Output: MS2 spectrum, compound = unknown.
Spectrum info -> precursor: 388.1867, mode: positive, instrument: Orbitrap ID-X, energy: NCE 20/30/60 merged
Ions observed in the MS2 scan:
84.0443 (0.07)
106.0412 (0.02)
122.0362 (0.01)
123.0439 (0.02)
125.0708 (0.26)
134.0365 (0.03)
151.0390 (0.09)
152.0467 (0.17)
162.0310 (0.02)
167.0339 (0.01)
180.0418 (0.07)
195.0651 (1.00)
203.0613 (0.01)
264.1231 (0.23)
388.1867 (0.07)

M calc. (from [M+H]+): 388.1867 - 1.0073 = 387.1794 Da
Mass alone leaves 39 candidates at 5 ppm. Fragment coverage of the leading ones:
C20H25N3O5 0.0 ppm, 99%
C13H25N9O3S -1.8 ppm, 100%
C15H26ClN7O3 +2.2 ppm, 99%
C14H26N7O4P +2.7 ppm, 100%
Rather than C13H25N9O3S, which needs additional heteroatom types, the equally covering C20H25N3O5 is selected (0.0 ppm, RDBE 10).
Fragments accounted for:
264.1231 C14H18NO4+, loss of C6H8N2O
195.0651 C10H11O4+, loss of C10H15N3O
180.0418 C9H8O4+, loss of C11H18N3O
152.0467 C8H8O3+, loss of C12H18N3O2
151.0390 C8H7O3+, loss of C12H19N3O2
125.0708 C6H9N2O+, loss of C14H17NO4
84.0443 C4H6NO+, loss of C16H20N2O4
Bond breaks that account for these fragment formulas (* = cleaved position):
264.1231 *C1CCN(C(=O)c2ccc(OC)c(OC)c2OC)C1
195.0651 *C(=O)c1ccc(OC)c(OC)c1OC
125.0708 *Oc1cc(C)nc(C)n1
84.0443 *OC1CCN(*)C1
The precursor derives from 2,4-dimethyl-6-{[1-(2,3,4-trimethoxybenzoyl)pyrrolidin-3-yl]oxy}pyrimidine (C20H25N3O5), SMILES COc1ccc(C(=O)N2CCC(Oc3cc(C)nc(C)n3)C2)c(OC)c1OC.
